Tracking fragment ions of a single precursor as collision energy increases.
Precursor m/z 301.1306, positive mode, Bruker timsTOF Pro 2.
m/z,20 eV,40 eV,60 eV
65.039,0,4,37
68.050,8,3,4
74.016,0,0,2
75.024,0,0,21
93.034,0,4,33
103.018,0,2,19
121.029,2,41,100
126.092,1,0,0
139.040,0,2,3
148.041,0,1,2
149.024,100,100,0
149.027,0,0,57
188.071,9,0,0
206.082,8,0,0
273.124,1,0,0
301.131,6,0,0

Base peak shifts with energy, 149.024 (C8H5O3+) first, then 121.029 (C7H5O2+) at the top of the ramp.
{"adduct": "[M+H]+", "fragments": "149.024 C8H5O3+, 121.029 C7H5O2+, 103.018 C7H3O+, 93.034 C6H5O+, 75.024 C6H3+", "formula": "C15H16N4O3", "smiles": "Cn1cc(CN(C(=O)c2ccc(C(=O)O)cc2)C2CC2)nn1"}
